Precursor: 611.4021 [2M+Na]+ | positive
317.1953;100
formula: C15H26N4O2
fragments: 317.1953 C15H26N4NaO2+
rdbe: 5
instrument: Bruker timsTOF Pro 2
collision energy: 20/40/60 eV combined
ccs: 244.4
